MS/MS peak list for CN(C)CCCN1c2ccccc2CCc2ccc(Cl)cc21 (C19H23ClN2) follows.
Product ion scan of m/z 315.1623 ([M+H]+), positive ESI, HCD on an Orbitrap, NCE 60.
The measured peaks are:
-----
58.065/999 (C3H8N+)
86.096/577 (C5H12N+)
227.050/68 (C14H10ClN+)
242.074/42 (C15H13ClN+)
-----
